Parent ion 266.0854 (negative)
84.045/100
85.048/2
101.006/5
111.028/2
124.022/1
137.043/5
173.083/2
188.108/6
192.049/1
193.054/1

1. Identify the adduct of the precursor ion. [M-H]-
2. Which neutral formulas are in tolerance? C13H17NO3S (-0.9 ppm), C8H18ClN5OS (+2.3 ppm), C14H10FN5 (+2.4 ppm), C10H18FNO4S (-5.2 ppm); 17 CHNOPSFCl formulas within 10 ppm
3. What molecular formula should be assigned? C13H17NO3S
4. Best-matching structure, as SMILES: C(=O)(O)C1(C(=O)NC(C)c2cc(C)sc2C)CC1
5. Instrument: Bruker timsTOF Pro 2
6. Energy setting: 40 eV
7. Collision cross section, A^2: 179.8
